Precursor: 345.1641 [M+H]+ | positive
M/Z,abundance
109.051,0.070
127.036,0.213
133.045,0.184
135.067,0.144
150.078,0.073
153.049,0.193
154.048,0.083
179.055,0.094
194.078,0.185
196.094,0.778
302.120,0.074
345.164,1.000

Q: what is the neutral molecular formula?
C17H18F2N6
Top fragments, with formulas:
196.094 C11H12F2N+; 194.078 C11H10F2N+; 179.055 C10H7F2N+; 154.048 C8H6F2N+; 153.049 C9H7F2+; 135.067 C6H7N4+; 133.045 C9H6F+; 127.036 C7H5F2+
Give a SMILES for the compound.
Cc1cc(NC2CCN(C)C2c2ccc(F)c(F)c2)n2ncnc2n1
MS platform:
Bruker timsTOF Pro 2
Which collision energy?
20/40/60 eV combined
Collision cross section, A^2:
176.4
